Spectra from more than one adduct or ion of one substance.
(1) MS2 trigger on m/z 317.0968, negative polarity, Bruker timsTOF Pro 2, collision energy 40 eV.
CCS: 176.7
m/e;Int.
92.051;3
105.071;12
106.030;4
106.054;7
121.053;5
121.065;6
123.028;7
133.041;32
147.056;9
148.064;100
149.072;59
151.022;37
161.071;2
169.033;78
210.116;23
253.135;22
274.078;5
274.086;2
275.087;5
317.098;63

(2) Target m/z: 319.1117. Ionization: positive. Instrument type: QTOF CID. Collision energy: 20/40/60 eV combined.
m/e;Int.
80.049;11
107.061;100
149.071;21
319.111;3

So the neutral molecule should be 318.1041 from 317.0968 as [M-H]-, 318.1044 from 319.1117 as [M+H]+.
Formula: C16H18N2O3S
Fragments: from the [M+H]+ precursor, 149.071 C8H9N2O+; 107.061 C6H7N2+
Smiles: O=C(C)Nc1ccc(NS(=O)(=O)c2ccc(C)cc2C)cc1
